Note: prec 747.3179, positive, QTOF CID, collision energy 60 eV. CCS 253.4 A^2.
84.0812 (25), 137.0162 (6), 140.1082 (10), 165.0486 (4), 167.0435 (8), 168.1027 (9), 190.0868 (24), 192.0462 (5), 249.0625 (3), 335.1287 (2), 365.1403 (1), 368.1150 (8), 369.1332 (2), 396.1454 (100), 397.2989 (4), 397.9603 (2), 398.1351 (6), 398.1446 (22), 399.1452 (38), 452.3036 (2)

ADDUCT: [2M+H]+
FORMULA: C20H24ClN3O2
FRAGMENTS: 192.0462 C13H6NO+; 140.1082 C8H14NO+; 137.0162 C8H6Cl+; 84.0812 C5H10N+
GROUPS: amide, benzene ring, piperidine, aryl chloride
SMILES: CCC(=O)N1CCCCC1c1nc(C2(c3cccc(Cl)c3)CCC2)no1
